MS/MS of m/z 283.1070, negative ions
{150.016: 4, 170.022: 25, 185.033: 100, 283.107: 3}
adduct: [M-H]-
candidate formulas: C9H13FN8O2 (-1.0 ppm), C14H15F3N2O (+2.2 ppm), C11H22ClFN2OS (+6.1 ppm), C7H18FN6O3P (-6.8 ppm); 32 CHNOPSFCl formulas within 10 ppm
formula: C14H15F3N2O
fragments: 185.033 C8H4F3N2-; 170.022 C8H3F3N-; 150.016 C8H2F2N-
smiles: N#Cc1ccc(NC2CCCCC2O)cc1C(F)(F)F
instrument: Bruker timsTOF Pro 2
collision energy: 40 eV
ccs: 161.3
